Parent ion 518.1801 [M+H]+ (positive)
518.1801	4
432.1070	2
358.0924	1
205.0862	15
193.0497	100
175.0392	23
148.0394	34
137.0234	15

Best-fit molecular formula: C29H27NO8
Report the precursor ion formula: C29H28NO8+
Structure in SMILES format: c1c(OC2CCCC2)ccc(C(=O)c2ccc(OCc3ccc4c(=O)[nH]oc4c3)c(CCC(=O)O)c2)c1O
Which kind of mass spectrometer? Orbitrap ID-X
Collision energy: 20% (normalized)
